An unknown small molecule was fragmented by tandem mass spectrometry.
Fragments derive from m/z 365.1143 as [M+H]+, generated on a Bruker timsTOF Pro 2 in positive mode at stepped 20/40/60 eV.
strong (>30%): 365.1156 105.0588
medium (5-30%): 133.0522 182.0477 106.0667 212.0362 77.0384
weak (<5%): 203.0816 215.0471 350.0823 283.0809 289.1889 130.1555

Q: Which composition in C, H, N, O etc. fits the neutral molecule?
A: C15H19F3N2O3S
Q: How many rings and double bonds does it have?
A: 6
Q: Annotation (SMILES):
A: Cc1ccc(C(=O)N2CCC(C(F)(F)F)CC2)cc1NS(C)(=O)=O
